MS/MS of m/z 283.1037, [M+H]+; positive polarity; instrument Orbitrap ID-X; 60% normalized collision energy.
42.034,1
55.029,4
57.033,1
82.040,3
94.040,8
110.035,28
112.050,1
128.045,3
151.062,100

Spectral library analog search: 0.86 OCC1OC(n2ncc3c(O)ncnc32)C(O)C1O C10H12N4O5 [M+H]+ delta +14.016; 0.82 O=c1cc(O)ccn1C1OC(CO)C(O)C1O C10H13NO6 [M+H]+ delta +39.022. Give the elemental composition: C11H14N4O5. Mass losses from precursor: C5H8O4 (an anhydropentose) to 151.062. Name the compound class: Purine nucleosides. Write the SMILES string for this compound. Cn1cnc2c(ncn2C2OC(CO)C(O)C2O)c1=O. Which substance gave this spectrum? 1-Methylinosine.
